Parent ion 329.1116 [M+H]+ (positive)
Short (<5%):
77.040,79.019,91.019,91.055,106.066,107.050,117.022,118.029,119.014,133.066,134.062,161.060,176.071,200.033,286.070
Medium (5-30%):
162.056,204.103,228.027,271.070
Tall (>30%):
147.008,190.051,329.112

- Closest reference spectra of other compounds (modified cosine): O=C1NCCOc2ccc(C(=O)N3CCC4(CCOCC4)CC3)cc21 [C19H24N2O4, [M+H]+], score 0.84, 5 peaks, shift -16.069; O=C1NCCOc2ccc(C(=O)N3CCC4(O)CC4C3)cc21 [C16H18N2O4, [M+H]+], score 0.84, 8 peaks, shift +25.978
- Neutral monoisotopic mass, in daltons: 328.1035
- Candidate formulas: C15H15F3N2O3 (+2.6 ppm), C11H14F2N8S (+4.0 ppm), C16H22FO2PS (-5.8 ppm), C15H21ClN2O2S (+9.4 ppm), C20H15F3O (-9.7 ppm); 72 CHNOPSFCl formulas within 10 ppm
- Identify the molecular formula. C15H15F3N2O3
- Peak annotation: 286.070 C13H11F3NO3+, 271.070 C12H10F3N2O2+, 228.027 C10H5F3NO2+, 190.051 C10H8NO3+, 147.008 C8H3O3+
- rdbe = 8
- What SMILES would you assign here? C=CCN(CC(F)(F)F)C(=O)c1ccc2c(c1)C(=O)NCCO2
- Which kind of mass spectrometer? Bruker timsTOF Pro 2
- Which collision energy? stepped 20/40/60 eV
- CCS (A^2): 170.3
